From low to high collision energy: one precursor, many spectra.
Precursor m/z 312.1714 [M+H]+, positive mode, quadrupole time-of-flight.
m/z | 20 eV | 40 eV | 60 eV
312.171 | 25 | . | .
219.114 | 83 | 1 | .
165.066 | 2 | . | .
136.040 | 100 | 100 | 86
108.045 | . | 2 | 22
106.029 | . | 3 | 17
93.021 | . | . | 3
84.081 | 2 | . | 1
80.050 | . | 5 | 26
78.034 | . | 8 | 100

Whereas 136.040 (C7H6NO2+) is the most intense fragment under gentle conditions, 78.034 (C5H4N+) prevails under harsh ones.
- Predicted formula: C18H21N3O2
- Elucidated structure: COc1ncccc1C(=O)N1CCCC(Nc2ccccc2)C1
- Title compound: 1-(2-methoxypyridine-3-carbonyl)-N-phenylpiperidin-3-amine
